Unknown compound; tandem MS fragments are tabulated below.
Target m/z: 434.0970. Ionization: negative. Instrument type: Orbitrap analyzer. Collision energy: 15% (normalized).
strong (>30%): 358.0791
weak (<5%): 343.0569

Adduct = [M+HCOO]-
Neutral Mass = 389.0987
Precursor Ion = C20H15F3N3O5-
Fragments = 358.0791 C18H11F3N3O2-
Formula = C19H14F3N3O3
Smiles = CN1C(=O)N(c2ccc(C#N)c(C(F)(F)F)c2)C(=O)C1(CO)c1ccccc1
